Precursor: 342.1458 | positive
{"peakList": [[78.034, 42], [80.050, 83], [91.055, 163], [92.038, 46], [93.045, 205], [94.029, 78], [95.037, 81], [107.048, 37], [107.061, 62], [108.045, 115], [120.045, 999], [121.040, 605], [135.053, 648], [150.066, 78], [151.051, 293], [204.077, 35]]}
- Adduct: [M+H]+
- Give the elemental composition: C18H19N3O4
- Annotated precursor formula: C18H20N3O4+
- Fragment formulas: 108.045 C6H6NO+, 91.055 C7H7+, 80.050 C5H6N+
- Structure, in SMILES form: COc1cnccc1-c1noc(CC(O)COCc2ccccc2)n1
- MS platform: Bruker timsTOF Pro 2
- CE: 60 eV
- Collision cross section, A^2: 180.0
